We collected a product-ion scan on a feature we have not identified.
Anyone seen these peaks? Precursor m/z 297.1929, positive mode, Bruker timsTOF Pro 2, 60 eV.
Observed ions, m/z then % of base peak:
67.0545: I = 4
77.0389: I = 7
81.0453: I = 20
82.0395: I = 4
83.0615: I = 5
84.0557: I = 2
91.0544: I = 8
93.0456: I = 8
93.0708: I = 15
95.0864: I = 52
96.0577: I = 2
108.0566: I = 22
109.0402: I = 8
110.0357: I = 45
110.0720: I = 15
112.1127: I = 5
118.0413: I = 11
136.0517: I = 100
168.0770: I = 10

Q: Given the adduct [M+H]+, what is the neutral mass? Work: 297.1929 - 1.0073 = 296.1856 Da.
Candidates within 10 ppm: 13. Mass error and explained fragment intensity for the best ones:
C11H25FN4O4 -1.2 ppm, 62%
C14H24N4O3 +2.6 ppm, 100%
C12H29N2O4P -2.9 ppm, 62%
Fragment-based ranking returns C14H24N4O3; error = +2.6 ppm, RDBE = 5.
MS2 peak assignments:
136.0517 C6H6N3O+, loss of C8H19NO2
110.0357 C4H4N3O+, loss of C10H21NO2
108.0566 C5H6N3+, loss of C9H19NO3
95.0864 C7H11+, loss of C7H14N4O3
81.0453 C4H5N2+, loss of C10H20N2O3
Candidate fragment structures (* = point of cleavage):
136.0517 *CCn1ccc(NC(*)=O)n1
110.0357 *C(=O)Nc1ccn(*)n1
108.0566 *CCn1ccc(N*)n1
95.0864 *CC1CCCCC1*
Output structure COCCn1ccc(NC(=O)NCC2CCCCC2O)n1, formula C14H24N4O3.
